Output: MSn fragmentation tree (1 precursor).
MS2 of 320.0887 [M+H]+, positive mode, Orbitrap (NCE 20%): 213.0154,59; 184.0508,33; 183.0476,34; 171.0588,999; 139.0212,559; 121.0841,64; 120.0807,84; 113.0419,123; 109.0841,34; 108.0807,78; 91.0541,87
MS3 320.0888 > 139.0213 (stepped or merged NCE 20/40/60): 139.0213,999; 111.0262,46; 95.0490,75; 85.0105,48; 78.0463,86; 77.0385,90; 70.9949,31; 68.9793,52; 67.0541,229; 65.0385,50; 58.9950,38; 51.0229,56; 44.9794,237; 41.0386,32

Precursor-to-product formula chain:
C15H18N3OS2+ -(C8H11N3S)-> C7H7OS+
formula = C15H17N3OS2
smiles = c1(C(=O)NNC(=S)NCc2ccccc2)csc(CC)c1
